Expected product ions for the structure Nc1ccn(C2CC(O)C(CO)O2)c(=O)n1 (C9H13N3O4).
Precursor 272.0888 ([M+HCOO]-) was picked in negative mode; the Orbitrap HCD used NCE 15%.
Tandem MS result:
strong (>30%): 44.9977 226.0828 [C9H12N3O4-]
medium (5-30%): 41.9981 [CNO-] 93.0454 [C5H5N2-]
